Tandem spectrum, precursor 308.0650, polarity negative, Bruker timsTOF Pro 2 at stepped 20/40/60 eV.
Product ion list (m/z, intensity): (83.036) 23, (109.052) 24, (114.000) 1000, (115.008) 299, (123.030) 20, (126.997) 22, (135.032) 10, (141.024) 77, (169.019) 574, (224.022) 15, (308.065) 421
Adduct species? [M-H]-
Best-fit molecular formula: C12H15N5OS2
Substructures: amide, thioether, thiophene
Predicted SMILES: CC(Sc1nnc(N)[nH]1)C(=O)N1CCc2sccc2C1
